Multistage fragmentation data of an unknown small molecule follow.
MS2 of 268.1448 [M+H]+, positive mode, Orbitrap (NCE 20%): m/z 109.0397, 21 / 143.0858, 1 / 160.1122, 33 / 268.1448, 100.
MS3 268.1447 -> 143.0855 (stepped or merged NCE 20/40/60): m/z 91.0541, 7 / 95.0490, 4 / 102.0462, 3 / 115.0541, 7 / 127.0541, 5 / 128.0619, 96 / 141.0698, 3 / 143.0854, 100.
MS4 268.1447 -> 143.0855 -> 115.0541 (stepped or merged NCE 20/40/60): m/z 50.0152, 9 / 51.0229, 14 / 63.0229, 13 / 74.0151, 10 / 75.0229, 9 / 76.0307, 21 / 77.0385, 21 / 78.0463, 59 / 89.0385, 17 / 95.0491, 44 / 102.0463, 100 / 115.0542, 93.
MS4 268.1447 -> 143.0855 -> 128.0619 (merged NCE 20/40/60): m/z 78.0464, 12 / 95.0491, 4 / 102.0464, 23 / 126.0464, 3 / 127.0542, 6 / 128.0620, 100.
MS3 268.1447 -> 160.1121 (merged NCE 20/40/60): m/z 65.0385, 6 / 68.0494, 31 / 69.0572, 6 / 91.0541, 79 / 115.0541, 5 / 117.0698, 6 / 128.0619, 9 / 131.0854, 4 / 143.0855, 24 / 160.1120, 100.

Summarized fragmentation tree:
C16H18N3O+ -(C5H7N3O)-> C11H11+ -(C2H4)-> C9H7+
C16H18N3O+ -(C5H7N3O)-> C11H11+ -(CH3)-> C10H8+
C16H18N3O+ -(C5H4N2O)-> C11H14N+
1. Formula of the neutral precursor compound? C16H17N3O
2. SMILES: O=C(c1ccnnc1)N1CCC(Cc2ccccc2)C1
